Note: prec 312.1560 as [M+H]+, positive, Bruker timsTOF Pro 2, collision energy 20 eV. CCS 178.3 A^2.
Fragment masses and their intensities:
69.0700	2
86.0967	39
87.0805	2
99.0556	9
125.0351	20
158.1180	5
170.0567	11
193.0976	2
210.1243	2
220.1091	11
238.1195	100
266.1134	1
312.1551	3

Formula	C14H21N3O5
Smiles	CCOC(=O)C(C)(NC(=O)C(=O)Nc1cc(C)on1)C(C)C
Name	ethyl 2,3-dimethyl-2-{[(5-methyl-1,2-oxazol-3-yl)carbamoyl]formamido}butanoate
